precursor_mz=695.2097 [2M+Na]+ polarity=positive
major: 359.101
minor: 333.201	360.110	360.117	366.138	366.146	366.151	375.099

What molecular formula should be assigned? C19H16N2O4
Peak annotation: 359.101 C19H16N2NaO4+
Which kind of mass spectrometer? Bruker timsTOF Pro 2
Collision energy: 20/40 eV combined
Collision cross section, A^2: 254.6
